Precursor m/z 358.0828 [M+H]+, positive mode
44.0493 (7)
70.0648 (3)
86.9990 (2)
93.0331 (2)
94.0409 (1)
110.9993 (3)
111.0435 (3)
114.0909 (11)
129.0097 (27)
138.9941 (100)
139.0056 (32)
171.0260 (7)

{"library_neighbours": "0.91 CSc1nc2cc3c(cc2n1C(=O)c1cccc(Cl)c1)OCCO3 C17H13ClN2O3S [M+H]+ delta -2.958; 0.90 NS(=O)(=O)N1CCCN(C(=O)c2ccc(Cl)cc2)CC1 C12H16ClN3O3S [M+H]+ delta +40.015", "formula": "C19H16ClNO4", "fragments": "138.9941 C7H4ClO+", "instrument": "Orbitrap ID-X", "collision_energy": "60% (normalized)"}
